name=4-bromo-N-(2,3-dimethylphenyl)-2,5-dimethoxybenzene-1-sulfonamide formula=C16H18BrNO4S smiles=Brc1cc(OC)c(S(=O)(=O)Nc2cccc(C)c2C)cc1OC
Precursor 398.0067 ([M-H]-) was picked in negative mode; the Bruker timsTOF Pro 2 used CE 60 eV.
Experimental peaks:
78.918(100)
120.083(7)
121.085(11)
169.938(4)
184.923(3)
200.923(6)
214.937(12)
224.070(3)
285.988(8)
